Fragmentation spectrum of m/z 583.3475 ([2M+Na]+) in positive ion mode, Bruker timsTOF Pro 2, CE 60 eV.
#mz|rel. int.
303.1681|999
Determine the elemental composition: C15H24N2O3. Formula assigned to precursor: C30H48N4NaO6+. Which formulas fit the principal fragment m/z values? 303.1681 C15H24N2NaO3+.
